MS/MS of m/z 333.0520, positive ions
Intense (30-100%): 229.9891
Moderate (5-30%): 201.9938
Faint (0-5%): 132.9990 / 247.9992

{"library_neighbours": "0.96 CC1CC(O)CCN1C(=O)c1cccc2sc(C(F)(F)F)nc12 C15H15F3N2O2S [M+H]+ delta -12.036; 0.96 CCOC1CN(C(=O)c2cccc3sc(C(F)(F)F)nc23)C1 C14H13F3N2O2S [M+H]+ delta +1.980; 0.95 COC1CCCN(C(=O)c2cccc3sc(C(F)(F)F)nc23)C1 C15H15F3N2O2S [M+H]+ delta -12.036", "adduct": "[M+H]+", "formula": "C13H11F3N2O3S", "groups": "amide, alcohol, benzene ring, thiazole, trifluoromethyl", "smiles": "O=C(c1cccc2sc(C(F)(F)F)nc12)N1CC(O)(CO)C1", "instrument": "Bruker timsTOF Pro 2", "collision_energy": "40 eV", "ccs": "166.8"}
